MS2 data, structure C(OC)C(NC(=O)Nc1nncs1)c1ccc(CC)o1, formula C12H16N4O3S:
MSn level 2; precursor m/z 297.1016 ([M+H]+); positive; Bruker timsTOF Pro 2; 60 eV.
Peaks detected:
peak_mz <- c(69.010, 74.061, 75.002, 77.039, 79.055, 84.986, 85.029, 85.970, 91.055, 93.070, 95.049, 102.012, 107.050, 109.065, 123.082, 127.992)
h <- c(3, 3, 9, 15, 4, 5, 15, 5, 15, 4, 3, 100, 3, 7, 5, 26)
assignment <- c(NA, "C3H8NO+", NA, "C6H5+", "C6H7+", "C2HN2S+", "C4H5O2+", NA, "C7H7+", "C7H9+", "C6H7O+", "C2H4N3S+", "C7H7O+", "C7H9O+", "C8H11O+", "C3H2N3OS+")
Ion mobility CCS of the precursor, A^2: 249.3
